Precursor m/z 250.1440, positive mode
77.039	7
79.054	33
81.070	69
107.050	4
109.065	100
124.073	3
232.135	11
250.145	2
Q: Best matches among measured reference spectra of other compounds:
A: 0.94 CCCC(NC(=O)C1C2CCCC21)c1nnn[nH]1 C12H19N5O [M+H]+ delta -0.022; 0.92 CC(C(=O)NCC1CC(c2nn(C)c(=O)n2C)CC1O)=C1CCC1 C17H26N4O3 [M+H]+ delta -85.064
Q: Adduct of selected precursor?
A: [M+H]+
Q: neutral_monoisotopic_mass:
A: 249.1365
Q: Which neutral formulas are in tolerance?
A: C14H19NO3 (+0.9 ppm), C7H19N7OS (-1.8 ppm), C12H16FN5 (-9.0 ppm); 8 CHNOPSFCl formulas within 10 ppm
Q: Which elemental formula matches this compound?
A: C14H19NO3
Q: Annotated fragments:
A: 232.135 C14H18NO2+, 109.065 C7H9O+, 107.050 C7H7O+, 81.070 C6H9+, 79.054 C6H7+, 77.039 C6H5+
Q: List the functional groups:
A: carboxylic acid; amide
Q: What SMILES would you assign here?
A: O=C(O)C1CC1C1CC1NC(=O)C12CCCC1C2
Q: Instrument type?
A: Bruker timsTOF Pro 2
Q: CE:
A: 20/40/60 eV combined
Q: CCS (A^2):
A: 156.2
